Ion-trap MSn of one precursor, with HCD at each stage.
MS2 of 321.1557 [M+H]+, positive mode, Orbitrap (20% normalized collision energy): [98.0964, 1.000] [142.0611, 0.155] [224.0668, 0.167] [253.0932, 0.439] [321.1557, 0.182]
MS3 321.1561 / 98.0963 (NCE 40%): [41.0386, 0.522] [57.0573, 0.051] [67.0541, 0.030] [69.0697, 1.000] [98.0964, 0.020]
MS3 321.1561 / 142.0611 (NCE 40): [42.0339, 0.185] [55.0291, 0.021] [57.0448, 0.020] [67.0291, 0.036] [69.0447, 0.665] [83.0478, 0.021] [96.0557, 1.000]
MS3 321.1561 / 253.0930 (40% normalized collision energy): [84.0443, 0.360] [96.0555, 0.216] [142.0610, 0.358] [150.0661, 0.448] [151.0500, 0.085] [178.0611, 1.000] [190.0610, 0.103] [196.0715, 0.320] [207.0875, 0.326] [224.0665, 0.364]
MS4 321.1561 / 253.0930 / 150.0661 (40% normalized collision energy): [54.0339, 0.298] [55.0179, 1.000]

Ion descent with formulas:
C15H21N4O4+, minus C9H9N3O4 gives C6H12N+
C15H21N4O4+, minus C10H13NO2 gives C5H8N3O2+
C15H21N4O4+, minus C5H8 gives C10H13N4O4+, minus C3H5NO3 gives C7H8N3O+
formula: C15H20N4O4
smiles: O=C(O)Cn1cc(NC(=O)C2CC(=O)N(C3CCCC3)C2)cn1
